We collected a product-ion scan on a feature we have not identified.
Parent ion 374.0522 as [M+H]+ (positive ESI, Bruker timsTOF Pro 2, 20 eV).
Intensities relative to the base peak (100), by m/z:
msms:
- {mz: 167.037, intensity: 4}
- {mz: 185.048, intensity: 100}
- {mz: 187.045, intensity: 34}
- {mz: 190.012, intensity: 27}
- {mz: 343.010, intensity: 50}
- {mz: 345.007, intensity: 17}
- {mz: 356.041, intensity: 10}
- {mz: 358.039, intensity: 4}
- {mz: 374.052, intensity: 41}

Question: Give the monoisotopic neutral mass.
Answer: 373.0441
Question: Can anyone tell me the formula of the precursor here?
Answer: C15H12ClF3N3O3+
Question: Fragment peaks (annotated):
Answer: 356.041 C15H10ClF3N3O2+; 343.010 C14H7ClF3N2O3+; 190.012 C7H3F3NO2+
Question: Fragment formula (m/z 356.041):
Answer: C15H10ClF3N3O2+
Question: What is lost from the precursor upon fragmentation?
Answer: H2O (water) to 356.041; CH5N (methylamine) to 343.010
Question: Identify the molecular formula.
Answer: C15H11ClF3N3O3
Question: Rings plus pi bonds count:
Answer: 10
Question: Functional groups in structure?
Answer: amide; benzene ring; pyridine; trifluoromethyl; aryl chloride
Question: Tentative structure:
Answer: CNC(=O)c1cc(NC(=O)c2ccc(C(F)(F)F)[nH]c2=O)ccc1Cl
Question: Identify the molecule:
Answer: N-[4-chloro-3-(methylcarbamoyl)phenyl]-2-oxo-6-(trifluoromethyl)-1,2-dihydropyridine-3-carboxamide
